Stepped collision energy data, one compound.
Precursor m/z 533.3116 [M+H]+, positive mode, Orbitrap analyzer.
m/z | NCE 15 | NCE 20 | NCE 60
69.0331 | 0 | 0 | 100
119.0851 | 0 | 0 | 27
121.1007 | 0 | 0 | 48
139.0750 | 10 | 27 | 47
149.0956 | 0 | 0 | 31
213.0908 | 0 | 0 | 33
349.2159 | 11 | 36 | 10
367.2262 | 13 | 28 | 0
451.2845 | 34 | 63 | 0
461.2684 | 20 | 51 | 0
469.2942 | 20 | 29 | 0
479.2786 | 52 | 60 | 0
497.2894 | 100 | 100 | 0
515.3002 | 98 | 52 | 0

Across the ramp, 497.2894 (C30H41O6+) is the base peak at the low end and 69.0331 (C4H5O+) at the high end.
Fragments	515.3002 C30H43O7+; 497.2894 C30H41O6+; 479.2786 C30H39O5+; 469.2942 C29H41O5+; 461.2684 C30H37O4+; 451.2845 C29H39O4+; 367.2262 C24H31O3+; 349.2159 C24H29O2+
Formula	C30H44O8
Class	Lipids and lipid-like molecules > Prenol lipids
Name	Ganoderic Acid G
Smiles	CC(CC(=O)CC(C)C1CC(=O)C2(C)C3=C(C(=O)C(O)C12C)C1(C)CCC(O)C(C)(C)C1CC3O)C(=O)O
Main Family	Ganodermataceae
